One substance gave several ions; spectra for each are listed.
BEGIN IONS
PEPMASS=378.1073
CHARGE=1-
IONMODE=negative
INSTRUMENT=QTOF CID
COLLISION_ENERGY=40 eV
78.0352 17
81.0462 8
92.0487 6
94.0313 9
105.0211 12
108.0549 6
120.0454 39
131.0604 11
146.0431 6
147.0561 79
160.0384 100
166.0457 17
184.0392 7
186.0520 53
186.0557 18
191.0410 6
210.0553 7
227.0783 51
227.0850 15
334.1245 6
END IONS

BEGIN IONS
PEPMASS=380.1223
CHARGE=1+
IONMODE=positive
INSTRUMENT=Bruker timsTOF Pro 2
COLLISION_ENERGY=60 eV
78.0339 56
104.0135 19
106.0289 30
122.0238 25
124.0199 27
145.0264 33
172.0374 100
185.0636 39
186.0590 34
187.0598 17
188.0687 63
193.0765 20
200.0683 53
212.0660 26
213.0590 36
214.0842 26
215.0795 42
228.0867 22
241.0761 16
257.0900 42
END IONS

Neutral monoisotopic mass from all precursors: 379.1146 from 378.1073 as [M-H]-; 379.1150 from 380.1223 as [M+H]+.
What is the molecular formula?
C18H16F3N3O3
Key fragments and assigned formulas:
from the [M+H]+ precursor, 215.0795 C10H10F3N2+; 200.0683 C10H9F3N+; 188.0687 C9H9F3N+; 172.0374 C8H5F3N+; 78.0339 C5H4N+
Best-matching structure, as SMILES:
O=C(O)c1ccc(C(=O)N2CCN(c3ccc(C(F)(F)F)cc3)CC2)cn1
